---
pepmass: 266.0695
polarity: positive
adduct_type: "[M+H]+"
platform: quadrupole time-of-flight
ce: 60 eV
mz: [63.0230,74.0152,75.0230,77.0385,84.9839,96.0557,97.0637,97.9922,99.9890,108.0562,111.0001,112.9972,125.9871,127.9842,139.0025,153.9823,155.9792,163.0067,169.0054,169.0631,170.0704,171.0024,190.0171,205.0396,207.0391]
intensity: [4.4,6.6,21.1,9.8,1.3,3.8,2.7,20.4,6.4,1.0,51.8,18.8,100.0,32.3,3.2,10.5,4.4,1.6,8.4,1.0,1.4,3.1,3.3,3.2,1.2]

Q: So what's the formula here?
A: C12H12ClN3O2
Q: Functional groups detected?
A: amide; methoxy; benzene ring; pyrazole; aryl chloride
Q: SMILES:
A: COc1ccc(Cl)cc1C(=O)Nc1ccn(C)n1
Q: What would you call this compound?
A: 5-chloro-2-methoxy-N-(1-methyl-1H-pyrazol-3-yl)benzamide
